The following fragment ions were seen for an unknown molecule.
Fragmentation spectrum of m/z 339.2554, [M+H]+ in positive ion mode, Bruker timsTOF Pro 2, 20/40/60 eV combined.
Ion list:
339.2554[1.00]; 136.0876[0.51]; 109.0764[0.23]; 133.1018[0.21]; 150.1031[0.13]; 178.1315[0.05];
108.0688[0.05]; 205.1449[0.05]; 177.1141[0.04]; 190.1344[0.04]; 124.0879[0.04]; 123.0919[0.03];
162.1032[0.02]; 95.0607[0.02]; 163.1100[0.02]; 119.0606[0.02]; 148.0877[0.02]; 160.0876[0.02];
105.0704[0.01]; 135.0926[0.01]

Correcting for [M+H]+, the parent compound comes out at 339.2554 - 1.0073 = 338.2481 Da.
Exam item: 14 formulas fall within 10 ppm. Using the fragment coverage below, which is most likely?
C18H31FN4O -0.2 ppm, 94%
C20H35ClN2 -2.2 ppm, 37%
C21H30N4 +3.2 ppm, 95%
C18H34N4S -6.8 ppm, 94%
C20H34O4 +7.1 ppm, 18%
Consensus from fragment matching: C21H30N4 (+3.2 ppm error, RDBE 9).
Interpretation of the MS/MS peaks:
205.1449 C11H17N4+, loss of C10H14
177.1141 C9H13N4+, loss of C12H18
150.1031 C8H12N3+, loss of C13H19N
136.0876 C7H10N3+, loss of C14H21N
133.1018 C10H13+, loss of C11H18N4
109.0764 C6H9N2+, loss of C15H22N2
108.0688 C6H8N2+, loss of C15H23N2
What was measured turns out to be Cc1nc(C)cc(N2CCC(NCc3cc(C)c(C)cc3C)CC2)n1, i.e. C21H30N4.
